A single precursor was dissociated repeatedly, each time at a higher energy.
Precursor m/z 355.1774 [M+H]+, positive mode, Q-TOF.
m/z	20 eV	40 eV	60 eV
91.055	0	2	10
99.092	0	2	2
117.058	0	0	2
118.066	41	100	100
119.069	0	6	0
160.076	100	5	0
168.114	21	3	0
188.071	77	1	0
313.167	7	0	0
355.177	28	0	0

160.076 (C10H10NO+) rules the low-energy spectrum, and 118.066 (C8H8N+) rules the high-energy one.
formula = C19H22N4O3
name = 1-[(2S)-2-{4-[(1,2-oxazol-3-yl)methyl]piperazine-1-carbonyl}-2,3-dihydro-1H-indol-1-yl]ethan-1-one
smiles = CC(=O)N1c2ccccc2CC1C(=O)N1CCN(Cc2ccon2)CC1
